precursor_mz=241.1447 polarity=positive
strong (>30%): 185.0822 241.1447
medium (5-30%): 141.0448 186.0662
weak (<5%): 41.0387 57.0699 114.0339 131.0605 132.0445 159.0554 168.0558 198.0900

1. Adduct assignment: [M+H]+
2. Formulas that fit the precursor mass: C14H16N4 (-0.3 ppm), C10H21FO5 (+0.5 ppm), C6H20N6O2S (+2.4 ppm)
3. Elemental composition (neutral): C14H16N4
4. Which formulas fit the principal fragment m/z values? 185.0822 C10H9N4+, 57.0699 C4H9+
5. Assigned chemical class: Organoheterocyclic compounds > Quinolines and derivatives > Imidazoquinolines
6. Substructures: benzene ring; pyridine; imidazole
7. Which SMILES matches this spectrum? CC(C)Cn1cnc2c(N)nc3ccccc3c21
8. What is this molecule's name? Imiquimod
9. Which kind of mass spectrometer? Orbitrap ID-X
10. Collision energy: merged NCE 15/20/60
